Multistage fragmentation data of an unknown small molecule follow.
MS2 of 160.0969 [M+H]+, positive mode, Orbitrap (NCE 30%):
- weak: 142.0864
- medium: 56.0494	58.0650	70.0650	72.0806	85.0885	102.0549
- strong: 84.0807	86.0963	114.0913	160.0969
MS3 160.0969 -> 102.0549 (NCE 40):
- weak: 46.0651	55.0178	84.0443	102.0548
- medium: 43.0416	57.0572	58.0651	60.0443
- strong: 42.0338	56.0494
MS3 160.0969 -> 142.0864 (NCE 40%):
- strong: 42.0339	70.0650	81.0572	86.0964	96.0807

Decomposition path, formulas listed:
C7H14NO3+ -(C3H6O)-> C4H8NO2+
C7H14NO3+ -(H2O)-> C7H12NO2+
Question: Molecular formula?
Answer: C7H13NO3
Question: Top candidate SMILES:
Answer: O=C(O)C1CN(C)CC(C)O1
